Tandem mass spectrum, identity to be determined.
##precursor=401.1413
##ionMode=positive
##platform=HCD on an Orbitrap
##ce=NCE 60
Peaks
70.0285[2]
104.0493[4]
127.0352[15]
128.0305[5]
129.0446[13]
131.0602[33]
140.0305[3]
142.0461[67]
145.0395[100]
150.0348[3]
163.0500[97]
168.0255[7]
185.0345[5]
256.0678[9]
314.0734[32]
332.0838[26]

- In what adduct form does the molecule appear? [M+H]+
- Predicted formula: C20H18F2N4O3
- Which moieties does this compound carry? amide, benzene ring, morpholine, pyrazole, aryl fluoride
- Identify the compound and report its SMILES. c1ccc2c(c1)c(C(=O)N1CCOCC1)nn2CC(=O)Nc1ccc(F)cc1F
- Structure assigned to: N-(2,4-DIFLUOROPHENYL)-2-[3-(MORPHOLINE-4-CARBONYL)-1H-INDAZOL-1-YL]ACETAMIDE
